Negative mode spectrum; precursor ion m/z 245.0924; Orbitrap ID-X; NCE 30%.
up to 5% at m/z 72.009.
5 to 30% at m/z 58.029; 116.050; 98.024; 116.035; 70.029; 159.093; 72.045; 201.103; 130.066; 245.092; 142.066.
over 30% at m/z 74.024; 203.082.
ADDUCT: [M-H]-
FORMULA: C13H14N2O3
FRAGMENTS: 203.082 C11H11N2O2-, 159.093 C10H11N2-, 116.050 C8H6N-, 116.035 C4H6NO3-, 98.024 C4H4NO2-, 74.024 C2H4NO2-, 70.029 C3H4NO-, 58.029 C2H4NO-
RDBE: 8
SMILES: CC(=O)NC(Cc1c[nH]c2ccccc12)C(=O)O
NAME: N-Acetyl-L-tryptophan
